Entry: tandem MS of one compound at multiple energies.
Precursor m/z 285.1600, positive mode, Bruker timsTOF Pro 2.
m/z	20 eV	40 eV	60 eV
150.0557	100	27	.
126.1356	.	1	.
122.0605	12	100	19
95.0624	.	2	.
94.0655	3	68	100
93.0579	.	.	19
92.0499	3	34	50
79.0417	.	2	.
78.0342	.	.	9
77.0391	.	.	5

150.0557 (C8H8NO2+) is most intense at low collision energy but is overtaken by 94.0655 (C6H8N+) at high collision energy.
{"adduct": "[M+H]+", "fragments": "150.0557 C8H8NO2+; 122.0605 C7H8NO+; 94.0655 C6H8N+; 93.0579 C6H7N+; 92.0499 C6H6N+", "formula": "C17H20N2O2", "smiles": "Cc1ccc(OCC(=O)Nc2c(C)cc(C)cc2C)nc1"}
